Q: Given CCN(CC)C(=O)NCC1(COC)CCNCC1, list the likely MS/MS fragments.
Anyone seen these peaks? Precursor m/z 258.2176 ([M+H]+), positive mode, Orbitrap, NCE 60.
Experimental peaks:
185.128 9 [C9H17N2O2+]
153.102 100 [C8H13N2O+]
142.123 7 [C8H16NO+]
125.071 2
110.096 16 [C7H12N+]
108.081 4 [C7H10N+]
100.076 4 [C5H10NO+]
88.039 4
82.065 8 [C5H8N+]
81.070 14 [C6H9+]
79.054 5 [C6H7+]
74.096 22 [C4H12N+]
72.044 14 [C3H6NO+]
69.057 2 [C4H7N+]
68.049 4 [C4H6N+]
56.049 5 [C3H6N+]
55.054 5 [C4H7+]
44.050 18 [C2H6N+]
44.013 8 [CH2NO+]
42.034 11 [C2H4N+]
